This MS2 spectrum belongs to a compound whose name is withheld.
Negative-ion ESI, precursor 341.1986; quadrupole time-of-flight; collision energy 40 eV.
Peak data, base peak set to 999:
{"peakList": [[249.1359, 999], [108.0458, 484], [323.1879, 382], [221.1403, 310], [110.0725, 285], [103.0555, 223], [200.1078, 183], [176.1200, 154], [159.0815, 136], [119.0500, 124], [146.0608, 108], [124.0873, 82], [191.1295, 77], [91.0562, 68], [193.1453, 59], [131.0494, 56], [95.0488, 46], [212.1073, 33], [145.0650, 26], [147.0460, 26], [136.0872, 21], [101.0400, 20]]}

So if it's [M-H]-, the molecule itself is 341.1986 + 1.0073 = 342.2059 Da.
The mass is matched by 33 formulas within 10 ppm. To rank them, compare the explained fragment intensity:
C19H26N4O2 +0.9 ppm, 100%
C12H23FN10O +5.4 ppm, 100%
C16H27FN4O3 -2.5 ppm, 94%
Coverage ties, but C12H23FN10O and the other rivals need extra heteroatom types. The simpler C19H26N4O2 is right (+0.9 ppm; RDBE 9).
Breaking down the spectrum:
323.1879 C19H23N4O-, loss of water (H2O)
249.1359 C12H17N4O2-, loss of toluene (C7H8)
221.1403 C11H17N4O-, loss of C8H8O
200.1078 C13H14NO-, loss of C6H11N3O
110.0725 C5H8N3-, loss of C14H17NO2
108.0458 C6H6NO-, loss of C13H19N3O
103.0555 C8H7-, loss of C11H18N4O2
Suggested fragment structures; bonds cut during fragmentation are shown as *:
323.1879 *C(Cc1ccccc1)C(=O)NC1CCCN(c2cc(C)nn2C)C1
249.1359 *C(O)C(=O)NC1CCCN(c2cc(C)nn2C)C1
221.1403 *C(=O)NC1CCCN(c2cc(C)nn2C)C1
110.0725 *N(*)c1cc(C)nn1C
These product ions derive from c1c(C)nn(C)c1N1CCCC(NC(=O)C(O)Cc2ccccc2)C1, molecular formula C19H26N4O2.
